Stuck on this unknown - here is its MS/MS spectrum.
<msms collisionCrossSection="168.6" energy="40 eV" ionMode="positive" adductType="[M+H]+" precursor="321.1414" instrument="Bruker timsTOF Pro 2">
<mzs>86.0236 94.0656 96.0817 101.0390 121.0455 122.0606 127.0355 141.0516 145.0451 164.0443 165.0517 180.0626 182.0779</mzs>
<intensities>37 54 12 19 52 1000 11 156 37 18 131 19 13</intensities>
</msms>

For [M+H]+ the neutral molecule weighs 321.1414 - 1.0073 = 320.1341.
Of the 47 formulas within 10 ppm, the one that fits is C17H18F2N2O2 (+1.5 ppm, RDBE 9).
Can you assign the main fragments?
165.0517 C10H7F2+, loss of C7H12N2O2
145.0451 C10H6F+, loss of C7H13FN2O2
141.0516 C8H7F2+, loss of C9H12N2O2
94.0656 C6H8N+, loss of C11H11F2NO2
86.0236 C3H4NO2+, loss of C14H15F2N
Product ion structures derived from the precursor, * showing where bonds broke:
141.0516 *CC(*)c1cc(F)ccc1F
94.0656 *c1ccc(C)n1C
On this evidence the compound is 5-(2,5-difluorophenyl)-1-(1,5-dimethyl-1H-pyrrole-2-carbonyl)pyrrolidin-3-ol (C17H18F2N2O2), SMILES Cc1ccc(C(=O)N2CC(O)CC2c2cc(F)ccc2F)n1C.
